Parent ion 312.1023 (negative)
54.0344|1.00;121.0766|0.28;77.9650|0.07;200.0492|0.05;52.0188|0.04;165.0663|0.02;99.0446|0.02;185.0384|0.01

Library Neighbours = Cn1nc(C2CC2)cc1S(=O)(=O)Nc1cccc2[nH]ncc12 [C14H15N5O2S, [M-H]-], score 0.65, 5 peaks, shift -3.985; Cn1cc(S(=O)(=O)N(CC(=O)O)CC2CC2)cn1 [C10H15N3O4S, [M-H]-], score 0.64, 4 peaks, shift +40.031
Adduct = [M-H]-
Neutral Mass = 313.1096
Formula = C13H19N3O4S
Rdbe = 6
Smiles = Cn1nc(C2CC2)cc1S(=O)(=O)N1CCCC1(C)C(=O)O
Instrument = Orbitrap ID-X
Collision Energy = 60% (normalized)
